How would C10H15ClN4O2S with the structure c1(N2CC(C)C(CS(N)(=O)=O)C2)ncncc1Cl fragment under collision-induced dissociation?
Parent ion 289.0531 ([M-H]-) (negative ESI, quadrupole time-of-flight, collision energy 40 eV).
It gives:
61.971 17
63.963 5
78.974 87
79.981 100
91.981 5
92.026 5
128.003 32
148.045 4
CCS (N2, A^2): 166.2
